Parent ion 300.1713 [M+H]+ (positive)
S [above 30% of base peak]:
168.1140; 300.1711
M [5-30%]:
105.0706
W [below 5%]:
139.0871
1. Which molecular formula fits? C17H21N3O2
2. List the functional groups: amide, benzene ring, piperidine
3. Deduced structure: Cc1noc(C2CCCN(C(=O)CCc3ccccc3)C2)n1
4. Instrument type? Bruker timsTOF Pro 2
5. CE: 20 eV
6. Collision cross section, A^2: 161.3
